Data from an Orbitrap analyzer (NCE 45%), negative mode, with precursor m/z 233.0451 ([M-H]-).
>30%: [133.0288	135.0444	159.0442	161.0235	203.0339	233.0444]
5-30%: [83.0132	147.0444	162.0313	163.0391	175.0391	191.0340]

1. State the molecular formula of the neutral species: C12H10O5
2. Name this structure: Armillarisin A
3. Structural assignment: CC(=O)c1cc2c(CO)cc(O)cc2oc1=O
